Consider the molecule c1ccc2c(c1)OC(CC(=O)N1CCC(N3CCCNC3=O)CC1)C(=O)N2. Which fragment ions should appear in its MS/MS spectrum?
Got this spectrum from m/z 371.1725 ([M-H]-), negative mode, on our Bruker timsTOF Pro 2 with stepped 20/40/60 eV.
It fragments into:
strong (>30%): 118.0296 [C7H4NO-] 371.1725 188.0359 [C10H6NO3-] 144.0451
medium (5-30%): 326.1063 134.0254 [C7H4NO2-]
weak (<5%): 112.0222 [C8H2N-] 96.0099 [C4H2NO2-] 107.0373 183.0102 [C11H3O3-]
